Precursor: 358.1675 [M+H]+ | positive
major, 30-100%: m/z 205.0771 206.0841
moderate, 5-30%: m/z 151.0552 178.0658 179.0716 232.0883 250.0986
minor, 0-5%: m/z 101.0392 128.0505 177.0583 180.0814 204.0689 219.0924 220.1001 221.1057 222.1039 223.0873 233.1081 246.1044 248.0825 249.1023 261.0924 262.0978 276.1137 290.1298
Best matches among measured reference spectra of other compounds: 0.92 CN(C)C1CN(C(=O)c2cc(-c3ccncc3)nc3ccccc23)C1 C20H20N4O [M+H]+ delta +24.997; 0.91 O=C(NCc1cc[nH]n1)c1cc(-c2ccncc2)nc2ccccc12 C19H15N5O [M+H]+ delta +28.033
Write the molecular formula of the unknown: C21H19N5O
Annotate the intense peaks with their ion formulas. 250.0986 C15H12N3O+; 206.0841 C14H10N2+; 205.0771 C14H9N2+
Structure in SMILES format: c1cccc2nc(-c3ccncc3)cc(C(=O)NC(C)Cn3cccn3)c12
Which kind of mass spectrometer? Bruker timsTOF Pro 2
Collision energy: 60 eV
CCS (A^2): 193.3
